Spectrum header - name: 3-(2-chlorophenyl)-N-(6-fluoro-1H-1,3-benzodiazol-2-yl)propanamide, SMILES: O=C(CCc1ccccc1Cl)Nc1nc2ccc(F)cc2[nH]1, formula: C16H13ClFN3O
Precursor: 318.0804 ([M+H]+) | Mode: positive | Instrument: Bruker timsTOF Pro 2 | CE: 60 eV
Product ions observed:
152.0622 100
110.0404 43
103.0544 27
83.0297 15
125.0512 13
125.0156 12
77.0391 11
139.0313 7
98.0404 6
151.0543 3
132.0562 3
105.0452 2
